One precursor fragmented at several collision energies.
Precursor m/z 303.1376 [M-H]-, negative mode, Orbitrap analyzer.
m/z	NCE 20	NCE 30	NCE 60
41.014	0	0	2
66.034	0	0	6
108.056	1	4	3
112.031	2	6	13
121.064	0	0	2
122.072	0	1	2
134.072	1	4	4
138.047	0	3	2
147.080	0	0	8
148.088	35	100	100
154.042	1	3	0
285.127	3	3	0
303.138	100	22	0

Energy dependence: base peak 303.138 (C14H16FN6O-) at low CE -> 148.088 (C8H10N3-) at high CE.
1. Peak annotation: 148.088 C8H10N3-; 112.031 C4H3FN3-
2. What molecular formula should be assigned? C14H17FN6O
3. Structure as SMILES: Fc1cnc(NCC2CCC(c3nc(C4CC4)n[nH]3)O2)nc1
